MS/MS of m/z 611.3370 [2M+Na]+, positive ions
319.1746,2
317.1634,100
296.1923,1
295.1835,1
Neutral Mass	294.1732
Formula	C19H22N2O
Instrument	Bruker timsTOF Pro 2
Collision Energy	40 eV
Ccs	254.3
